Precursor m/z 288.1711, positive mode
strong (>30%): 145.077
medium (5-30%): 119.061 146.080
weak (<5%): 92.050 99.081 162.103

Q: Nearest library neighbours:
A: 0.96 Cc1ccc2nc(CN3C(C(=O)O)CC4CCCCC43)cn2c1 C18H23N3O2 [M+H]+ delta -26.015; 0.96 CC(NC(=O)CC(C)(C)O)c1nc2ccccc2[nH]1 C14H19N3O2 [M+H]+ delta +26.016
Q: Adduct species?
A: [M+H]+
Q: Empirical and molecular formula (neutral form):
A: C16H21N3O2
Q: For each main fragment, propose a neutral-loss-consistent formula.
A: 145.077 C9H9N2+; 119.061 C7H7N2+; 99.081 C6H11O+
Q: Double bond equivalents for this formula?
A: 8
Q: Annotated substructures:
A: amide; pyridine; imidazole
Q: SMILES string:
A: Cc1cccn2cc(CNC(=O)C3CCCOC3C)nc12
Q: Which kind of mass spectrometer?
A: Bruker timsTOF Pro 2
Q: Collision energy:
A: 40 eV
Q: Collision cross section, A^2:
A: 168.4
